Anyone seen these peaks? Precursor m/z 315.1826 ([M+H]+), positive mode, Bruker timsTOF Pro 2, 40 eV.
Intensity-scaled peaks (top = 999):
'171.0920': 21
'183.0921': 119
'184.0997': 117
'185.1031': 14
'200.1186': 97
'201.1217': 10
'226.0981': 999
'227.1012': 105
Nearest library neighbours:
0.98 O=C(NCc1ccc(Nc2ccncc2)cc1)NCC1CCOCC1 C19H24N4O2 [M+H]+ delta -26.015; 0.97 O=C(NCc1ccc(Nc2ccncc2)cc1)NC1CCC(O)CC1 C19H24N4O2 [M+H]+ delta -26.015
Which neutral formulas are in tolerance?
C14H23FN4O3 (-0.3 ppm), C17H22N4O2 (+3.3 ppm), C9H26N6O4S (+5.4 ppm), C16H26O6 (+7.6 ppm); 27 CHNOPSFCl formulas within 10 ppm
Provide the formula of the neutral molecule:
C17H22N4O2
Assigned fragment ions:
226.0981 C13H12N3O+, 200.1186 C12H14N3+, 184.0997 C12H12N2+, 183.0921 C12H11N2+
What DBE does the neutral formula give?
9
Functional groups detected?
alcohol; aniline nitrogen; urea; benzene ring; pyridine
Give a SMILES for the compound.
CC(CCO)NC(=O)NCc1ccc(Nc2ccncc2)cc1
